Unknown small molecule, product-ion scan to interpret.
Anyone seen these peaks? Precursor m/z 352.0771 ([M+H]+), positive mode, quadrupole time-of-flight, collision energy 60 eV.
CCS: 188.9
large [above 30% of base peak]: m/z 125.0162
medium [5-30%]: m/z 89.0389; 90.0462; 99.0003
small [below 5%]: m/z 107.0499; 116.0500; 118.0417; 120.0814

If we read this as [M+H]+, the neutral should be 352.0771 - 1.0073 = 351.0698 Da.
111 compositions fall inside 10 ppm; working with C17H18ClNO3S (+0.7 ppm; RDBE 9).
How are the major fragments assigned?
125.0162 C7H6Cl+, loss of C10H13NO3S; chlorobenzyl
120.0814 C8H10N+, loss of C9H9ClO3S
107.0499 C7H7O+, loss of C10H12ClNO2S
90.0462 C7H6+, loss of C10H13ClNO3S
89.0389 C7H5+, loss of C10H14ClNO3S
Note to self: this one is CN(Cc1ccc(Cl)cc1)C(=O)c1ccc(CS(C)(=O)=O)cc1, C17H18ClNO3S.
